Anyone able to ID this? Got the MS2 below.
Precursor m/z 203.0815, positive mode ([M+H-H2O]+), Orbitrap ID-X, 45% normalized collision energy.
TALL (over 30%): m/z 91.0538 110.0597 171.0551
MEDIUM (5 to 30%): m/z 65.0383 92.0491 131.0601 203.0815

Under [M+H-H2O]+, neutral M equals 203.0815 + 17.0033 = 220.0848 Da.
The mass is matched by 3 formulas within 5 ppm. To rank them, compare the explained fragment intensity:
C11H12N2O3 0.0 ppm, 100%
C6H13ClN6O +3.9 ppm, 16%
Unlike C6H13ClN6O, C11H12N2O3 can explain m/z 110.0597, namely as C6H8NO+.
The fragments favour C11H12N2O3 (0.0 ppm; RDBE 7).
Working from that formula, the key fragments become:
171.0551 C10H7N2O+, loss of CH4O
131.0601 C8H7N2+, loss of C3H4O2
110.0597 C6H8NO+, loss of C5H3NO
92.0491 C6H6N+, loss of C5H5NO2
For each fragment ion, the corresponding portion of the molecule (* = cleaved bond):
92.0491 *Cc1ccccn1
Conclusion: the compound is O=C(O)C1CC(=O)N(Cc2ccccn2)C1, formula C11H12N2O3.
